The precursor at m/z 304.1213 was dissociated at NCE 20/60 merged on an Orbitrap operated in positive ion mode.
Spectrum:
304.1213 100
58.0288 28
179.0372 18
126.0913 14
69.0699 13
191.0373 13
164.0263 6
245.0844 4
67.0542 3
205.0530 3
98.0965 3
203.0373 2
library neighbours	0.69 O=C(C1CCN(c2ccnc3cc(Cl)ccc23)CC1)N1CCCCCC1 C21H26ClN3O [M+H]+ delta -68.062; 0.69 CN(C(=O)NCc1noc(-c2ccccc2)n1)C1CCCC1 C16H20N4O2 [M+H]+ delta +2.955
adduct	[M+H]+
formula	C16H18ClN3O
smiles	CNC(=O)C1CCN(c2ccnc3c(Cl)cccc23)CC1
